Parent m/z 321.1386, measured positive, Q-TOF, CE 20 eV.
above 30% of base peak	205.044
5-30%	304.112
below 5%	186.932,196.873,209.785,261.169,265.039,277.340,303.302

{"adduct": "[M+H]+", "candidate_formulas": "C15H20N4O2S (+2.0 ppm), C12H19ClF2N6 (-4.5 ppm), C8H23ClFN6O2P (+6.4 ppm); 47 CHNOPSFCl formulas within 10 ppm", "formula": "C15H20N4O2S", "fragments": "304.112 C15H18N3O2S+, 205.044 C10H9N2OS+", "smiles": "CCCN(CC(N)=O)C(=O)c1cc(-c2csc(C)n2)cn1C"}
